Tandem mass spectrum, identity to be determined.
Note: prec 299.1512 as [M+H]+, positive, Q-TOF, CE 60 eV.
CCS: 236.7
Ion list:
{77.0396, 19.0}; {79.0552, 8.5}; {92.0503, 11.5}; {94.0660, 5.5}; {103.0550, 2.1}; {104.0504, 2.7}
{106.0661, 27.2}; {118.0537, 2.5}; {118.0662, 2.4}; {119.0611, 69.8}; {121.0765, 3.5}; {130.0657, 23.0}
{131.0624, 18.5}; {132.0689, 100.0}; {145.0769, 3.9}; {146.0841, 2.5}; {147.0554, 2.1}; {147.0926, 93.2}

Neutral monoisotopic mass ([M+H]+): 299.1512 - 1.0073 = 298.1439 Da
29 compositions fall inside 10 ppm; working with C16H18N4O2 (+3.2 ppm; RDBE 10).
Can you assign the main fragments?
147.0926 C9H11N2+, loss of C7H8N2O2
132.0689 C8H8N2+, loss of C8H11N2O2
131.0624 C8H7N2+, loss of C8H12N2O2
130.0657 C9H8N+, loss of C7H11N3O2
119.0611 C7H7N2+, loss of C9H12N2O2
106.0661 C7H8N+, loss of C9H11N3O2
77.0396 C6H5+, loss of C10H14N4O2; phenyl
Fragmentation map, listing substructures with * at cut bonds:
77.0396 *c1ccccc1*
The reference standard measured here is 5-[(3-cyclopropyl-1,2,4-oxadiazol-5-yl)methyl]-4-methyl-2,3,4,5-tetrahydro-1H-1,5-benzodiazepin-2-one, C16H18N4O2, CC1CC(=O)Nc2ccccc2N1Cc1nc(C2CC2)no1.
